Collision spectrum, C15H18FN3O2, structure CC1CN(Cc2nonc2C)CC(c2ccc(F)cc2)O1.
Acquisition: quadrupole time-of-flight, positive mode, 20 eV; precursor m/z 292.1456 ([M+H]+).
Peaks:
mass       Intensity  ion
--------------------------------
123.0607   4          C8H8F+
138.0716   4          C8H9FN+
150.0719   16         C9H9FN+
154.0981   16
177.0923   6
195.1058   88         C11H14FNO+
208.1134   13         C12H15FNO+
217.1139   10
233.1065   4
234.1078   4
235.1248   29
251.1198   5
274.1353   4          C15H17FN3O+
292.1457   100        C15H19FN3O2+
Ion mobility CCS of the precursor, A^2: 170.7
